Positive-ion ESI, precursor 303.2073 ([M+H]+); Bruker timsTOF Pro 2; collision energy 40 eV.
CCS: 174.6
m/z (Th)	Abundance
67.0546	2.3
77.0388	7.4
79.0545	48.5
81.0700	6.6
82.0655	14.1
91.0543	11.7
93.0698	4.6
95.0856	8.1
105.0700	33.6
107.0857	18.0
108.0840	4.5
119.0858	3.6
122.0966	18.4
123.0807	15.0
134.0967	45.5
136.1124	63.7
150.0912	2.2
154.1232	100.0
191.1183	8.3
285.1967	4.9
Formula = C18H26N2O2
Smiles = C1C2CCC(CO)(CC2)N1CC(=O)Nc1ccc(C)cc1C
Name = N-(2,4-dimethylphenyl)-2-[1-(hydroxymethyl)-2-azabicyclo[2.2.2]octan-2-yl]acetamide
